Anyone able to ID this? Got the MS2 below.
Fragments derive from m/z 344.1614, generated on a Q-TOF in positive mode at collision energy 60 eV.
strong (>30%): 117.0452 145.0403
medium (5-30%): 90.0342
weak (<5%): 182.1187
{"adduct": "[M+H]+", "formula": "C18H21N3O4", "smiles": "O=C(O)C1CCOC1C1CCN(C(=O)c2cc3cccnc3[nH]2)CC1"}
